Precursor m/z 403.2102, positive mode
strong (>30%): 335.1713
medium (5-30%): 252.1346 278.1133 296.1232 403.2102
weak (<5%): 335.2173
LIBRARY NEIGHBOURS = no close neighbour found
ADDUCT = [M+H]+
NEUTRAL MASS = 402.2016
FORMULA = C19H26N6O4
SMILES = COCCCn1c(C(=O)NCCCn2ccnc2)cc2c(=O)n(C)c(=O)n(C)c21
INSTRUMENT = Orbitrap ID-X
COLLISION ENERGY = NCE 30
